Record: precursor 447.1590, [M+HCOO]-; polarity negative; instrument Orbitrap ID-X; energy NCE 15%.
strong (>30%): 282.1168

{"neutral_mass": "402.1613", "formula": "C21H26N2O4S", "smiles": "Cc1ccc(C)c(S(=O)(=O)NC2CCCC(OC(=O)Nc3ccccc3)C2)c1"}
